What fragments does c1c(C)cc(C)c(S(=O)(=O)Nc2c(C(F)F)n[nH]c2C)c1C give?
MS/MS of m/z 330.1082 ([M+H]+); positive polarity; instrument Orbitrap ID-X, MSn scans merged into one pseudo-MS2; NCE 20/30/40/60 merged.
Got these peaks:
# high (30-100%)
59.016,106.033,147.060,226.134,330.108 [C14H18F2N3O2S+]
# mid (5-30%)
42.034,79.022,105.070 [C8H9+],139.057 [C8H11S+],146.052 [C5H6F2N3+],158.096,167.052 [C9H11OS+],168.081,182.096,183.104,185.063 [C9H13O2S+],198.128,211.110
